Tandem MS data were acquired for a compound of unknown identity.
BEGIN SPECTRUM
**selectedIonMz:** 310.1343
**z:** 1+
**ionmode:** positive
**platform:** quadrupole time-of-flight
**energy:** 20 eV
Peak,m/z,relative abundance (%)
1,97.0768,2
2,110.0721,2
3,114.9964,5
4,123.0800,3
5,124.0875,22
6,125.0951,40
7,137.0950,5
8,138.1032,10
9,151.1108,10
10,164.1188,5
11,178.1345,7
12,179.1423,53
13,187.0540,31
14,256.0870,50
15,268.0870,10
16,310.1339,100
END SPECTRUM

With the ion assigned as [M+H]+, the free molecule has mass 310.1343 - 1.0073 = 309.1270.
Mass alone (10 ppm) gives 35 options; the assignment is C13H19N5O2S, error +3.5 ppm, RDBE 7.
Fragments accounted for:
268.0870 C10H14N5O2S+, loss of propene (C3H6)
256.0870 C9H14N5O2S+, loss of C4H6
187.0540 C7H11N2O2S+, loss of C6H9N3
124.0875 C6H10N3+, loss of C7H10N2O2S
114.9964 C3H3N2OS+, loss of C10H17N3O
In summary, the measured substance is CC(C)c1n[nH]cc1NS(=O)(=O)c1ccnn1C1CCC1, of composition C13H19N5O2S.
